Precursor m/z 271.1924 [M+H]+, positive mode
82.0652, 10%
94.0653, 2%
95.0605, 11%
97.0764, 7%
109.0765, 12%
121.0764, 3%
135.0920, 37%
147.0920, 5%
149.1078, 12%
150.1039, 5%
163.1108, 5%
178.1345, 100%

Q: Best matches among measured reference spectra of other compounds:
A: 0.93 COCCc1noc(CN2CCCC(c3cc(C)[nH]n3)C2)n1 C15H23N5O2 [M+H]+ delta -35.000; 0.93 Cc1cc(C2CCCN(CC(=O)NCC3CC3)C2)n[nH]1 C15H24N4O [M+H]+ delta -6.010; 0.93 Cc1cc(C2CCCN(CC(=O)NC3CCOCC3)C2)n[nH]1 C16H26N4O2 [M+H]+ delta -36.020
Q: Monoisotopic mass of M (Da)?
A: 270.1844
Q: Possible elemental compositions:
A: C16H22N4 (+2.5 ppm), C15H27ClN2 (-4.3 ppm), C15H26O4 (+7.5 ppm), C13H26N4S (-10.0 ppm); 6 CHNOPSFCl formulas within 10 ppm
Q: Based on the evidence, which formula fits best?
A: C16H22N4
Q: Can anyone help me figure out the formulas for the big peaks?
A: 178.1345 C10H16N3+, 135.0920 C8H11N2+, 109.0765 C6H9N2+
Q: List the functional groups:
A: tertiary amine, pyridine, piperidine, pyrazole
Q: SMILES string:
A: [nH]1nc(C2CCCN(CCc3ccccn3)C2)cc1C
Q: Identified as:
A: 2-{2-[3-(5-methyl-1H-pyrazol-3-yl)piperidin-1-yl]ethyl}pyridine
Q: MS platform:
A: Bruker timsTOF Pro 2
Q: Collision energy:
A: 40 eV
Q: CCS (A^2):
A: 160.7
